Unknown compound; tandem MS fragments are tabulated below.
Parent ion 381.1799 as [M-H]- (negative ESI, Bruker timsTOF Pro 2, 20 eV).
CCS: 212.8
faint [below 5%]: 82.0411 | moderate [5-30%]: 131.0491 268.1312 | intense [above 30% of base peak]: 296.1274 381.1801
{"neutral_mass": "382.1866", "precursor_ion": "C18H21N8O2-", "fragments": "296.1274 C14H14N7O-, 268.1312 C13H14N7-", "formula": "C18H22N8O2", "rdbe": "12", "groups": "tertiary amine, urea, benzene ring", "smiles": "c1cc(-c2noc(C3Cn4cnnc4CN3C)n2)ccc1NC(=O)NC(C)C"}
